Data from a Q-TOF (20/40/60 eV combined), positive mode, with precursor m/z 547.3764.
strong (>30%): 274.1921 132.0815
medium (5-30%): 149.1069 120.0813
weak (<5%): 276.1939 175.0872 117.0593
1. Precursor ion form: [2M+H]+
2. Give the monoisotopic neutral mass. 273.1841
3. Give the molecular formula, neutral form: C16H23N3O
4. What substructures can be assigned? secondary amine; urea; benzene ring
5. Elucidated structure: O=C(NCc1ccc2c(c1)CNC2)NC1CCCCC1
6. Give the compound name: 1-cyclohexyl-3-[(2,3-dihydro-1H-isoindol-5-yl)methyl]urea
